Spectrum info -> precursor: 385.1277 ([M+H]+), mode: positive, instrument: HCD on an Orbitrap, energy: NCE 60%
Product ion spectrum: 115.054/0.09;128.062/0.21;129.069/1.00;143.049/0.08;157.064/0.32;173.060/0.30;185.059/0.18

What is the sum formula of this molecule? C21H20O7
Likely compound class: Lignans, neolignans and related compounds / Lignan lactones
Any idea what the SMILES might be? COc1cc(C2c3cc4c(cc3CC3COC(=O)C32)OCO4)cc(OC)c1O
Title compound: 4'-Demethyldeoxypodophyllotoxin
